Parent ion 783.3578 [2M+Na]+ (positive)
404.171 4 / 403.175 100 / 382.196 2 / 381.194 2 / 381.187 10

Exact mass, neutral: 380.1848. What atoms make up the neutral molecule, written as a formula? C21H24N4O3. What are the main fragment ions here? 403.175 C21H24N4NaO3+. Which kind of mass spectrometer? Bruker timsTOF Pro 2. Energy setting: 20 eV. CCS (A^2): 270.6.
